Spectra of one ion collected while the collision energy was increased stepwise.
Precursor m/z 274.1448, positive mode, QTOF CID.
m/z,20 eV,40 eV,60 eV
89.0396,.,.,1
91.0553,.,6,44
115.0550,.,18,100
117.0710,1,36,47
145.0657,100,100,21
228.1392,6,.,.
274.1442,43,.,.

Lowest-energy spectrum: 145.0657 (C10H9O+) on top. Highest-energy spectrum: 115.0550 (C9H7+) on top.
1. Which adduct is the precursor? [M+H]+
2. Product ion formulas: 145.0657 C10H9O+, 117.0710 C9H9+, 115.0550 C9H7+, 91.0553 C7H7+
3. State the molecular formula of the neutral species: C16H19NO3
4. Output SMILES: c1cc(C(=O)N2CCC(C)(C(=O)O)C2)cc2c1CCC2
5. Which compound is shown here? 1-(2,3-dihydro-1H-indene-5-carbonyl)-3-methylpyrrolidine-3-carboxylic acid
